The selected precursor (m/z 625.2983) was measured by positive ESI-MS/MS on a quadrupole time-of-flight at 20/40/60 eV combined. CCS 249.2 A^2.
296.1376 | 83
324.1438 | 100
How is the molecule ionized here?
[2M+Na]+
Assigned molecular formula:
C15H19N5O2
State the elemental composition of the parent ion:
C30H38N10NaO4+
Identify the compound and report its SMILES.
O1C(C)CN(C(=O)Cn2nnc(-c3ccccc3)n2)CC1C
So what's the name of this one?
1-(2,6-dimethylmorpholin-4-yl)-2-(5-phenyl-2H-1,2,3,4-tetrazol-2-yl)ethan-1-one
